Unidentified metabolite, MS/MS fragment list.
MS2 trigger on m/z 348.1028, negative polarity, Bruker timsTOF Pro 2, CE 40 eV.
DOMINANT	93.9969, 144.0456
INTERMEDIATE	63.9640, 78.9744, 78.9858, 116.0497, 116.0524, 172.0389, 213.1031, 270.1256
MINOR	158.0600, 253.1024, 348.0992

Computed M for [M-H]-: 348.1028 + 1.0073 = 349.1101
A 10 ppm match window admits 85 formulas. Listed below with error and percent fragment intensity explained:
C16H19N3O4S +1.3 ppm, 100%
C14H24NO5PS -3.4 ppm, 100%
C11H20ClN7O2S +3.7 ppm, 100%
C10H20N7O3PS +4.2 ppm, 100%
Parsimony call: C16H19N3O4S (+1.3 ppm, RDBE 9) beats C14H24NO5PS, which covers the fragments equally but needs more heteroatom kinds.
Proposed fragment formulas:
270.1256 C15H16N3O2-, loss of CH2O2S
144.0456 C9H6NO-, loss of C7H12N2O3S
116.0524 C5H10NS-, loss of C11H8N2O4
116.0497 C8H6N-, loss of C8H12N2O4S
93.9969 CH4NO2S-, loss of C15H14N2O2
78.9858 CH3O2S-, loss of C15H15N3O2
78.9744 HNO2S-, loss of C16H17N2O2
Substructures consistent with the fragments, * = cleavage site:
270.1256 *NC1CCCN(C(=O)c2cc(O)nc3ccccc23)C1
144.0456 *c1cc(O)nc2ccccc12
93.9969 *NS(C)(=O)=O
78.9858 *S(C)(=O)=O
Our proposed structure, CS(=O)(=O)NC1CCCN(C(=O)c2cc(O)nc3ccccc23)C1, matches the formula C16H19N3O4S.
